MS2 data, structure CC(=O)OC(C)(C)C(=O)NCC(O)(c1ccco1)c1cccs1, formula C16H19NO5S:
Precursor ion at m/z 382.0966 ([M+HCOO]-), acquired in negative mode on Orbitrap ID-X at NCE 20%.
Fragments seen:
- Major, 30-100%: 44.9976; 59.0132; 192.0652; 210.0756; 252.0859; 294.0787
- Moderate, 5-30%: 103.0392; 336.0891
